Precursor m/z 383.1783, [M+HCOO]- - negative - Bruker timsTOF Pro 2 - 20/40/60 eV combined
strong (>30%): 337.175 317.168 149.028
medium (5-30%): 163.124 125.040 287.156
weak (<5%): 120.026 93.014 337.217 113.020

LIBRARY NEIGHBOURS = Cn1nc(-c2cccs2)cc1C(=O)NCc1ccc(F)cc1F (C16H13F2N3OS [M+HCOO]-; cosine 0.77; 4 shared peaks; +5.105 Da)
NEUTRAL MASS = 338.1806
FORMULA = C18H24F2N2O2
FRAGMENTS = 337.175 C18H23F2N2O2-, 287.156 C17H20FN2O-, 163.124 C10H15N2-, 149.028 C8H4FNO-, 120.026 C7H3FN-
SMILES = O=C(NCc1ccc(F)cc1F)C1CCOC1CC1CCNCC1
